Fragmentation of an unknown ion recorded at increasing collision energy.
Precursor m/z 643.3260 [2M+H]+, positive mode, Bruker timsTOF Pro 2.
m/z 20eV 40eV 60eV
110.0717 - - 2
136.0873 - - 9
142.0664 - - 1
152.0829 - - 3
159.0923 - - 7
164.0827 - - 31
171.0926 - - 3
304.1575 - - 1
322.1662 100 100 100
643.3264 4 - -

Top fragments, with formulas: 322.1662 C18H20N5O+, 164.0827 C8H10N3O+. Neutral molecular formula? C18H19N5O. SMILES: Cc1nnc2n1CC(C(=O)NC1(c3ccc(C#N)cc3)CC1)CC2.
